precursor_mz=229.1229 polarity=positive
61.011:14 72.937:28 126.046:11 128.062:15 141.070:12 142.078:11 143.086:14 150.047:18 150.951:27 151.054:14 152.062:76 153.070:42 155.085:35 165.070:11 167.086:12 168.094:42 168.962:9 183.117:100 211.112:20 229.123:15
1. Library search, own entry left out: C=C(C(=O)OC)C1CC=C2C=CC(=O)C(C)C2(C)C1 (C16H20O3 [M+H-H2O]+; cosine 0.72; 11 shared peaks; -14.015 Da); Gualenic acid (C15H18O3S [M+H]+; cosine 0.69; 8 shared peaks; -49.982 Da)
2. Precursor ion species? [M+H-2H2O]+
3. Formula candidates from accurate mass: C8H17F5N4 (-2.2 ppm), C15H20O4 (+2.2 ppm), C16H16N4 (-2.8 ppm); 6 CHNOPSFCl formulas within 5 ppm
4. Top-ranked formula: C15H20O4
5. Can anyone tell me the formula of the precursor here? C15H17O2+
6. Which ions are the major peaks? 211.112 C15H15O+; 183.117 C14H15+; 168.094 C13H12+; 155.085 C12H11+; 153.070 C12H9+; 152.062 C12H8+; 150.047 C12H6+; 128.062 C10H8+
7. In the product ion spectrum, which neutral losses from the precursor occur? H2O (water) to 211.112, CH2O2 (formic acid (or H2O + CO)) to 183.117
8. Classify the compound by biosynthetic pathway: Terpenoids / Sesquiterpenoids / Elemane sesquiterpenoids
9. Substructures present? lactone; alcohol
10. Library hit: Dehydromelitensin
11. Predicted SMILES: C=CC1(C)CC(O)C2C(=C)C(=O)OC2C1C(=C)CO
12. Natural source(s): Centaurea aspera, Onopordum myriacanthum, Onopordum corymbosum, Onopordum acaulon, among others
13. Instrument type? Orbitrap ID-X, MSn scans merged into one pseudo-MS2
14. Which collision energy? merged NCE 20/30/40/60
